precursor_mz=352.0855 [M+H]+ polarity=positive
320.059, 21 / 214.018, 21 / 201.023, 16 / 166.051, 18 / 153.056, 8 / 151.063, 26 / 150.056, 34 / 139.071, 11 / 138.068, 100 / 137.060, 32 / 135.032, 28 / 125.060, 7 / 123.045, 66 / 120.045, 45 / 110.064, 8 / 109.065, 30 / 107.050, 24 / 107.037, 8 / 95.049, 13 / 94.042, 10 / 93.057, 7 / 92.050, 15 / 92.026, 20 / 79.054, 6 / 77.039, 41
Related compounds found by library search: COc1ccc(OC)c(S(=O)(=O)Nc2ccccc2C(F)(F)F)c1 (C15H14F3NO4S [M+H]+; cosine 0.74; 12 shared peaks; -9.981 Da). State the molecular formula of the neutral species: C16H17NO6S. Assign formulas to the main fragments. 138.068 C8H10O2+; 123.045 C7H7O2+; 120.045 C7H6NO+. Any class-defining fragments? 77.039 = phenyl. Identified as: methyl 3-(2,5-dimethoxybenzenesulfonamido)benzoate. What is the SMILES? COC(=O)c1cccc(NS(=O)(=O)c2cc(OC)ccc2OC)c1. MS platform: Bruker timsTOF Pro 2. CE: stepped 20/40/60 eV. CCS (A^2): 180.9.
